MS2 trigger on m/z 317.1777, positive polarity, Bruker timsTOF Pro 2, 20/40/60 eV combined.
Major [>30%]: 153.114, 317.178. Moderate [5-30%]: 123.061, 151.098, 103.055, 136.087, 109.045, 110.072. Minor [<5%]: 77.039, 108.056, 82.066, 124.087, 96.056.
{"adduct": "[M+H]+", "formula": "C17H21FN4O", "diagnostic_ions": "109.045 = fluorobenzyl", "name": "3-(2-fluorophenyl)-1-[4-(4H-1,2,4-triazol-3-yl)piperidin-1-yl]butan-1-one", "smiles": "CC(CC(=O)N1CCC(c2nnc[nH]2)CC1)c1ccccc1F"}
